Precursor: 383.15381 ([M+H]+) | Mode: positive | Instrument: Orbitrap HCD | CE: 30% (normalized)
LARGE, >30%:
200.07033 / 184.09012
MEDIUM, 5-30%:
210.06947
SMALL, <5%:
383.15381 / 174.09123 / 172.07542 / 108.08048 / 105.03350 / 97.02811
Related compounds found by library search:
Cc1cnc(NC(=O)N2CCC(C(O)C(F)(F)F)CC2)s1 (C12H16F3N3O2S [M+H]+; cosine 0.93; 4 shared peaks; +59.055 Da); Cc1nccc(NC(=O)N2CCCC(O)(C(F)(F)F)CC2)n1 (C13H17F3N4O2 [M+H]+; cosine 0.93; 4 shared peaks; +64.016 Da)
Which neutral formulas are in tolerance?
C20H22N4O2S (+0.5 ppm), C17H26ClF3N2S (+2.1 ppm), C9H22ClF3N8O3 (+2.6 ppm), C15H22F4N4OS (+3.9 ppm), C11H22N6O9 (+4.5 ppm); 60 CHNOPSFCl formulas within 5 ppm
Which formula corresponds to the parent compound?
C20H22N4O2S
MS2 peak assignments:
210.06947 C9H12N3OS+, 200.07033 C12H10NO2+, 184.09012 C8H14N3S+
What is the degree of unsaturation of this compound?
12
Detected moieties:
amide; secondary amine; benzene ring; piperidine; thiazole
Inferred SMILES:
c1nc(NC(=O)Cc2nc(-c3ccccc3)oc2C)sc1C1CCNCC1
